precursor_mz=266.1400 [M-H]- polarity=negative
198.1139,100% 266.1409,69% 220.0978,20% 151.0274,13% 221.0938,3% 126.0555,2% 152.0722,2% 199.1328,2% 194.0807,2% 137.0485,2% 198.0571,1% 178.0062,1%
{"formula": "C14H21NO4", "fragments": "220.0978 C12H14NO3-; 198.1139 C10H16NO3-; 151.0274 C7H5NO3-", "name": "N-[(3-ethoxy-1-hydroxy-2,2-dimethylcyclobutyl)methyl]furan-2-carboxamide", "smiles": "CCOC1CC(O)(CNC(=O)c2ccco2)C1(C)C", "instrument": "Bruker timsTOF Pro 2", "collision_energy": "20 eV", "ccs": "161.9"}
